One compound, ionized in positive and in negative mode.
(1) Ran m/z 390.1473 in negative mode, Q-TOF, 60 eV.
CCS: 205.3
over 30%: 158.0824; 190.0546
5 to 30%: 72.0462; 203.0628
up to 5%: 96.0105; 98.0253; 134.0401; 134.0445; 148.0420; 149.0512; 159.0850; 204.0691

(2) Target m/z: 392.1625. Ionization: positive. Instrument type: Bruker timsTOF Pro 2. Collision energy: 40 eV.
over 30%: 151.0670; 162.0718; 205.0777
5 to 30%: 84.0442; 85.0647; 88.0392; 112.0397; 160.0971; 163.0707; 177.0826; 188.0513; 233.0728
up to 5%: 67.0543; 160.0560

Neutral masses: 391.1546 from 390.1473 as [M-H]-; 391.1552 from 392.1625 as [M+H]+.
{"formula": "C19H22FN3O5", "fragments": "from the [M+H]+ precursor, 205.0777 C11H10FN2O+; 188.0513 C11H7FNO+; 151.0670 C8H8FN2+; 112.0397 C5H6NO2+; 84.0442 C4H6NO+", "smiles": "Cc1ccc(-c2noc(CCC(=O)N(CC(=O)O)C3CCOCC3)n2)cc1F", "name": "2-{3-[3-(3-fluoro-4-methylphenyl)-1,2,4-oxadiazol-5-yl]-N-(oxan-4-yl)propanamido}acetic acid"}
